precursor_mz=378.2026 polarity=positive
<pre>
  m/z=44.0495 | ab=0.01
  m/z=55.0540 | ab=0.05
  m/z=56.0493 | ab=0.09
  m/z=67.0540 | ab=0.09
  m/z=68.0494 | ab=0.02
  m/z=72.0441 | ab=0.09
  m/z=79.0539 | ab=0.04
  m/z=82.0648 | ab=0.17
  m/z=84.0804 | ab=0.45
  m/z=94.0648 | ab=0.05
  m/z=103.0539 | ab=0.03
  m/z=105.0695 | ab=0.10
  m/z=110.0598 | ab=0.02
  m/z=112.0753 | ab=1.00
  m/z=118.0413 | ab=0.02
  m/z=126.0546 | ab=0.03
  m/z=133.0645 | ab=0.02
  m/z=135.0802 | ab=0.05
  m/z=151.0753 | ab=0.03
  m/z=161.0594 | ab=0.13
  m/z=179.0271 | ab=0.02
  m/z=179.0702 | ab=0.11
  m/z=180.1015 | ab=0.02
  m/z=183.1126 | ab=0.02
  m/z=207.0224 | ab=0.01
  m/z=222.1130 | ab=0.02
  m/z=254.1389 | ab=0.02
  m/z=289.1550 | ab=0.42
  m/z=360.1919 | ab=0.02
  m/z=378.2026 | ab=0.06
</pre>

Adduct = [M+H]+
Candidate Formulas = C19H27N3O5 (+0.7 ppm), C14H30F3N3O3S (-1.8 ppm), C16H28FN3O6 (-2.4 ppm), C12H24F5N7O (-2.5 ppm); 29 CHNOPSFCl formulas within 5 ppm
Formula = C19H27N3O5
Fragments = 289.1550 C16H21N2O3+; 161.0594 C10H9O2+; 112.0753 C6H10NO+; 84.0804 C5H10N+; 82.0648 C5H8N+
Smiles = COc1cc(C(=O)O)ccc1CCNC(=O)C1CCN(C(=O)N(C)C)CC1
Instrument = Orbitrap ID-X
Collision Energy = merged NCE 20/30/60
